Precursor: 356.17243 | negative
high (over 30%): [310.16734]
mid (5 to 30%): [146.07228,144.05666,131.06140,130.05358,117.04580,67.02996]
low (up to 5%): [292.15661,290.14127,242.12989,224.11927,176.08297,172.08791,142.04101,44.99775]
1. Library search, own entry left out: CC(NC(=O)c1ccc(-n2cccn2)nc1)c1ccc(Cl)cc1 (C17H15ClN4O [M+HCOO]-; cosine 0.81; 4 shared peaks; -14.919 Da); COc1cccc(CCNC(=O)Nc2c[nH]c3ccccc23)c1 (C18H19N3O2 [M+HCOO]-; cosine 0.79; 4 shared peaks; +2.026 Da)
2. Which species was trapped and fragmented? [M+HCOO]-
3. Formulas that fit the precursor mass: C17H21N5O (-1.2 ppm), C14H30FNOS2 (-3.4 ppm), C14H22FN5O2 (-4.9 ppm); 10 CHNOPSFCl formulas within 5 ppm
4. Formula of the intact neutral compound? C17H21N5O
5. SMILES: OC1CC(Cn2cccn2)CC1NCc1cccc2cn[nH]c12
6. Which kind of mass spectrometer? Orbitrap ID-X, MSn scans merged into one pseudo-MS2
7. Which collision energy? merged NCE 15/20/40/60
